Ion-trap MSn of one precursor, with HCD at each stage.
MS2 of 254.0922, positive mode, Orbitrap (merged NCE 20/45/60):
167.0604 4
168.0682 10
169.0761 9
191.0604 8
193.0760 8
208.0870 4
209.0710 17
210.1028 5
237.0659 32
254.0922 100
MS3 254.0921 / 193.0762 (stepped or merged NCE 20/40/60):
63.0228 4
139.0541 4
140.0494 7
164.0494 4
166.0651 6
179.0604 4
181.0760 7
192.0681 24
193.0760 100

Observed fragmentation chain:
C14H12N3O2+, minus CH3NO2 gives C13H9N2+
adduct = [M+H]+
formula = C14H11N3O2
smiles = c1ccc(-n2nc(C)c3cc(C(=O)O)cnc32)cc1
